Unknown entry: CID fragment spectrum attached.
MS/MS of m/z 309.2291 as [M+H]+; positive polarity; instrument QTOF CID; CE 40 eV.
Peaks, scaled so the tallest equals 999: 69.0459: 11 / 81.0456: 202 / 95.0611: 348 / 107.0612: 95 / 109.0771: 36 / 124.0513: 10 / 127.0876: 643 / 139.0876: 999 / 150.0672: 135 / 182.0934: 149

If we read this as [M+H]+, the neutral should be 309.2291 - 1.0073 = 308.2218 Da.
Entry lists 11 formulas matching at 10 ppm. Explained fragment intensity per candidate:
C16H28N4O2 +1.9 ppm, 100%
C11H29ClN8 +4.7 ppm, 6%
C9H25FN10O +6.9 ppm, 24%
Anyone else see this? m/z 182.0934 fits C8H12N3O2+ from C16H28N4O2 but nothing from C9H25FN10O.
The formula C16H28N4O2 best accounts for the observed fragments, at +1.9 ppm and RDBE 5.
Can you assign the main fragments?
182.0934 C8H12N3O2+, loss of C8H17N
139.0876 C7H11N2O+, loss of C9H18N2O
127.0876 C6H11N2O+, loss of C10H18N2O
95.0611 C5H7N2+, loss of C11H22N2O2
81.0456 C4H5N2+, loss of C12H24N2O2
ID: n1cc(CNC(=O)NC2CCC(C)CC2C)cn1CCOC  FORMULA: C16H28N4O2
